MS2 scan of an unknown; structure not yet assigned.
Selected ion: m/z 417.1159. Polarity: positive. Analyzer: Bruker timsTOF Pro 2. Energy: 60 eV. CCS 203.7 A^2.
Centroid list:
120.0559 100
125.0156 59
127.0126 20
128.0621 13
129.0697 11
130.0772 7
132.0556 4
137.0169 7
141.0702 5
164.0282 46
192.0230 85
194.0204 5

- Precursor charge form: [M+H]+
- Monoisotopic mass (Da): 416.1074
- Which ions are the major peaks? 192.0230 C8H6N3OS+, 164.0282 C7H6N3S+, 141.0702 C11H9+, 130.0772 C10H10+, 129.0697 C10H9+, 128.0621 C10H8+, 125.0156 C7H6Cl+
- What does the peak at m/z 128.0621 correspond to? C10H8+
- Elemental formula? C20H21ClN4O2S
- What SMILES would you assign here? Cn1cc(-c2nc(C(=O)NCC3(c4ccc(Cl)cc4)CCOCC3)cs2)cn1
- What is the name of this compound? N-{[4-(4-chlorophenyl)oxan-4-yl]methyl}-2-(1-methyl-1H-pyrazol-4-yl)-1,3-thiazole-4-carboxamide
